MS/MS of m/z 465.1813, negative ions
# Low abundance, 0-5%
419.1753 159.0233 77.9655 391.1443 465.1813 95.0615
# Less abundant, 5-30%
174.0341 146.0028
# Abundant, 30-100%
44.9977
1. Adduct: [M+HCOO]-
2. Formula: C20H28N4O4S
3. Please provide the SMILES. CCOc1ccc(CNC(=O)C2CCN(S(=O)(=O)c3cn(CC)cn3)CC2)cc1
4. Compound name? N-[(4-ETHOXYPHENYL)METHYL]-1-[(1-ETHYL-1H-IMIDAZOL-4-YL)SULFONYL]PIPERIDINE-4-CARBOXAMIDE
5. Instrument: Orbitrap ID-X, MSn scans merged into one pseudo-MS2
6. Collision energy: stepped or merged NCE 15/20/40/60
